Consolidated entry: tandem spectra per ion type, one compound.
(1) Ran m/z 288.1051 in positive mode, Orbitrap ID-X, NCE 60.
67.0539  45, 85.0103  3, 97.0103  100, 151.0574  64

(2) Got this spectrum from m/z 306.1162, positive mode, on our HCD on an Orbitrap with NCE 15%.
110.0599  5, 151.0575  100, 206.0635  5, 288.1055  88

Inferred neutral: 305.1084 from 288.1051 as [M+H-H2O]+, 305.1089 from 306.1162 as [M+H]+
Question: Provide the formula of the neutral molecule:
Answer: C16H19NO3S
Question: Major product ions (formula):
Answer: from the [M+H]+ precursor, 288.1055 C16H18NO2S+, 206.0635 C11H12NOS+, 151.0575 C9H11S+, 110.0599 C6H8NO+
Question: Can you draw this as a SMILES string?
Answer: N(CC(O)c1ccoc1)C(=O)C1(c2cccs2)CCCC1
